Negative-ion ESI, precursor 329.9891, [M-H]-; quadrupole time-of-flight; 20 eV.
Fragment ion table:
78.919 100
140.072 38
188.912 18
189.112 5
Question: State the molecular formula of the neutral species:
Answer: C13H15BrClNO2
Question: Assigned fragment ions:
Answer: 188.912 C6H3BrCl-, 140.072 C7H10NO2-, 78.919 Br-
Question: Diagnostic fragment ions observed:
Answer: 78.919 = bromide
Question: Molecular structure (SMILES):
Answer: CC(O)(CNC(=O)c1c(Cl)cccc1Br)C1CC1
